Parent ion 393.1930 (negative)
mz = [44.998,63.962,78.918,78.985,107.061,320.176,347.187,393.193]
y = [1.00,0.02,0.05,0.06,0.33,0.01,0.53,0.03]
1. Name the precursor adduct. [M+HCOO]-
2. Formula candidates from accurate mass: C21H24N4O (-0.6 ppm), C14H21FN10 (+3.8 ppm), C10H27ClF2N8O (-4.7 ppm); 17 CHNOPSFCl formulas within 5 ppm
3. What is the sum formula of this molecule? C21H24N4O
4. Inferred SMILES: C1Cc2nc(C)[nH]c2CC1C(=O)N1CCC(C#N)(c2ccccc2)CC1
5. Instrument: Orbitrap ID-X, MSn scans merged into one pseudo-MS2
6. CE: NCE 15/20/40/60 merged
